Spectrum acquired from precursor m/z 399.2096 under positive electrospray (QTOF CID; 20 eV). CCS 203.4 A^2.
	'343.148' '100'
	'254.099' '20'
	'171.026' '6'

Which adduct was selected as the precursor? [M+H]+. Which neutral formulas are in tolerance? C20H28F2N2O4 (+1.5 ppm), C20H32Cl2N4 (+4.8 ppm), C14H27N10O2P (-8.2 ppm); 82 CHNOPSFCl formulas within 10 ppm. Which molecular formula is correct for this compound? C20H28F2N2O4. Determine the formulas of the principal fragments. 343.148 C16H21F2N2O4+; 254.099 C13H14F2NO2+; 171.026 C8H5F2O2+. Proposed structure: C(=O)(c1ccc(OC(F)F)cc1)N1CCC(N(C)CC(=O)OC(C)(C)C)CC1.
